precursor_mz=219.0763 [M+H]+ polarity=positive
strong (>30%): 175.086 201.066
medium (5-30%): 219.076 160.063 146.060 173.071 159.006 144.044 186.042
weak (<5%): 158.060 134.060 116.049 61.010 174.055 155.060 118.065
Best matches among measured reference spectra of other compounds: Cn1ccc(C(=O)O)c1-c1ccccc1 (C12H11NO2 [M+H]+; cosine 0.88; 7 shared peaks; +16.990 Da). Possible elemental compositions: C9H12F2N2S (+0.4 ppm), C11H10N2O3 (-0.5 ppm), C6H13F3N2OS (-4.8 ppm); 6 CHNOPSFCl formulas within 5 ppm. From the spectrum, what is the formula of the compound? C11H10N2O3. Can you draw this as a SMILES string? c1cccc2c(CC(=O)O)nn(C)c(=O)c12. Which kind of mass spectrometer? Orbitrap ID-X. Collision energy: 30% (normalized).
